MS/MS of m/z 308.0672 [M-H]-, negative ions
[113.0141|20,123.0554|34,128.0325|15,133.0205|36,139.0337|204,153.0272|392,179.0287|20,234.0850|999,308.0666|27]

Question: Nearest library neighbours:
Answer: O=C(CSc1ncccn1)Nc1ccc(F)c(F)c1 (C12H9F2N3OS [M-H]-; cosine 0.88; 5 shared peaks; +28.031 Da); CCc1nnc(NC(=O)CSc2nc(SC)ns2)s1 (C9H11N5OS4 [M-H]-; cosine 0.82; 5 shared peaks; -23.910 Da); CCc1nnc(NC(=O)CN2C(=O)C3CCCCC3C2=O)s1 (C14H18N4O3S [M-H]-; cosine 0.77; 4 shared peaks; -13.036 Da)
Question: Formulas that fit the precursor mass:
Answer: C14H13F2N3OS (-0.9 ppm), C13H12FN3O5 (-5.2 ppm), C9H19F3NO3PS (-9.9 ppm); 56 CHNOPSFCl formulas within 10 ppm
Question: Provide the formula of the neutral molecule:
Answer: C14H13F2N3OS
Question: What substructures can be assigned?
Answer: amide; thioether; benzene ring; pyrimidine; aryl fluoride
Question: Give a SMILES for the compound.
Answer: Cc1cc(C)nc(SCC(=O)Nc2ccc(F)c(F)c2)n1
Question: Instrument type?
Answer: Bruker timsTOF Pro 2
Question: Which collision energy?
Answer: stepped 20/40/60 eV
Question: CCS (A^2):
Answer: 175.0
